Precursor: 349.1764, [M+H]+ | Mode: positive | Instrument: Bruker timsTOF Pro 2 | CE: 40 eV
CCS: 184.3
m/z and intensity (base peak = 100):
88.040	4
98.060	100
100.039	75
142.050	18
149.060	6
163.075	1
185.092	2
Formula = C18H24N2O5
Fragments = 149.060 C9H9O2+; 142.050 C6H8NO3+; 100.039 C4H6NO2+; 98.060 C5H8NO+; 88.040 C3H6NO2+
Smiles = O1CCN(CCC(=O)NCCOc2cccc3c2OC(C)(C)C3)C1=O
